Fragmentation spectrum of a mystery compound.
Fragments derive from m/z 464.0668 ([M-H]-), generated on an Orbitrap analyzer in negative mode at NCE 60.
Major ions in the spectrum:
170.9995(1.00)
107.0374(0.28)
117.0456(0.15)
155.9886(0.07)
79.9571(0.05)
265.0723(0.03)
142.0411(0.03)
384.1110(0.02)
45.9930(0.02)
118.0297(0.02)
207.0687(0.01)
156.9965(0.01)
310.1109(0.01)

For [M-H]- the neutral molecule weighs 464.0668 + 1.0073 = 465.0741.
189 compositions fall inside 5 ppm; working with C21H15N5O6S (-0.5 ppm; RDBE 17).
Interpretation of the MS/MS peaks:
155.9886 C6H4O3S-, loss of C15H10N5O3
79.9571 O3S-, loss of C21H14N5O3; SO3 radical anion
Possible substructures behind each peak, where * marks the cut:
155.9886 *c1ccc(S(=O)(=O)O)cc1
79.9571 *S(=O)(=O)O
Hit: PHPS1, C21H15N5O6S, O=c1c(N=Nc2ccc(S(=O)(=O)O)cc2)c(-c2ccc([N+](=O)[O-])cc2)[nH]n1-c1ccccc1
